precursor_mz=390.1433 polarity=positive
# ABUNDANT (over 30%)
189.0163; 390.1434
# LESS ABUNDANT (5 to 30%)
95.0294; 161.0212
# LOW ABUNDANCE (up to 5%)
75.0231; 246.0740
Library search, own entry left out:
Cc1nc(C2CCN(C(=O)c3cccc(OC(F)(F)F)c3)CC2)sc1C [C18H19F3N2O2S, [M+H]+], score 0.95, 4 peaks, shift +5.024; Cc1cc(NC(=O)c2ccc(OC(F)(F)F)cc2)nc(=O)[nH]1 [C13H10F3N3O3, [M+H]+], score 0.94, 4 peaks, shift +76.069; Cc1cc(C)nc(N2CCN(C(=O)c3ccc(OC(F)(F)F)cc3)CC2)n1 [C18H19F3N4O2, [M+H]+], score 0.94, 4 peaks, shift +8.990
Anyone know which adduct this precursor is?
[M+H]+
Based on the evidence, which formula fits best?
C20H18F3N3O2
Note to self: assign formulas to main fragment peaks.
246.0740 C11H11F3NO2+; 189.0163 C8H4F3O2+; 161.0212 C7H4F3O+
Assigned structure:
N#Cc1ccccc1N1CCCN(C(=O)c2ccc(OC(F)(F)F)cc2)CC1
Instrument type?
Bruker timsTOF Pro 2
Which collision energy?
stepped 20/40/60 eV
Collision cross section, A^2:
186.0
